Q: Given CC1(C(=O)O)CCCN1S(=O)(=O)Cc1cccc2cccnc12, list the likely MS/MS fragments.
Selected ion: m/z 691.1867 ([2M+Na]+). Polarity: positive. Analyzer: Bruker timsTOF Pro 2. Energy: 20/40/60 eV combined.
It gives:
S (above 30% of base peak)	357.0878 [C16H18N2NaO4S+]
M (5-30%)	142.0662 [C5H13NNaS+]; 152.0690 [C6H11NNaO2+]; 182.0579; 206.0269 [C10H8NO2S+]; 246.0203
W (below 5%)	691.1905
CCS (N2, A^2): 248.2
